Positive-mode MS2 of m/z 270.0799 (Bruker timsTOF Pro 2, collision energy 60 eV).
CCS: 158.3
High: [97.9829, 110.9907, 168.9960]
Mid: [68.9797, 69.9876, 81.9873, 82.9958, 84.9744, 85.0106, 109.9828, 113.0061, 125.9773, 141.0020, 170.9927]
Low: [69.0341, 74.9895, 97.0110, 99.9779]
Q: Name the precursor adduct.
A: [M+H]+
Q: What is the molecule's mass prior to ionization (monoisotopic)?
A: 269.0722
Q: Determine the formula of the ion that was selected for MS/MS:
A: C12H16NO4S+
Q: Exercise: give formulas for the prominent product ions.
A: 168.9960 C7H5O3S+, 110.9907 C5H3OS+, 97.9829 C4H2OS+
Q: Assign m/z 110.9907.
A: C5H3OS+
Q: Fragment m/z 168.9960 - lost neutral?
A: C5H11NO
Q: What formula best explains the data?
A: C12H15NO4S
Q: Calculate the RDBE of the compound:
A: 6
Q: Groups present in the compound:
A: ester; amide; methoxy; thiophene
Q: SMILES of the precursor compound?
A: COC(=O)c1ccc(C(=O)NC2CCOC2C)s1
Q: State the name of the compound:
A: methyl 5-[(2-methyloxolan-3-yl)carbamoyl]thiophene-2-carboxylate
